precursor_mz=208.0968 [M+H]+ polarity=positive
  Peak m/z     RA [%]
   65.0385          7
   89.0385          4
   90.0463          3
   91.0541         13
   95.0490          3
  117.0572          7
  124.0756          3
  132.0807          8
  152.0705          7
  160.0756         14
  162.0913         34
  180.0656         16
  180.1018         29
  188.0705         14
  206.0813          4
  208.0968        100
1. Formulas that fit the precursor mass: C11H13NO3 (-0.1 ppm), C9H15F2NS (+0.9 ppm), C6H14ClN5O (+4.0 ppm); 4 CHNOPSFCl formulas within 5 ppm
2. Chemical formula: C11H13NO3
3. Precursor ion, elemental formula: C11H14NO3+
4. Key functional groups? carboxylic acid; pyridine
5. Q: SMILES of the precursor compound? Cn1cc(C(=O)O)c2c(c1=O)CCCC2
6. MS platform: Orbitrap ID-X, MSn scans merged into one pseudo-MS2
7. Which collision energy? merged NCE 20/40/60
